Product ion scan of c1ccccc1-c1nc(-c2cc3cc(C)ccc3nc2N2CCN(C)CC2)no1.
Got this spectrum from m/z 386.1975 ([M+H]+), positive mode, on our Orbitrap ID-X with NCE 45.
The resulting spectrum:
30-100%	84.0802 [C5H10N+]	105.0329	329.1392 [C20H17N4O+]
5-30%	42.0336 [C2H4N+]	77.0381 [C6H5+]	226.0970	265.1444	285.1134 [C18H13N4+]	303.1238 [C18H15N4O+]
0-5%	95.0484	208.0864	252.1237 [C14H14N5+]	311.1284 [C20H15N4+]
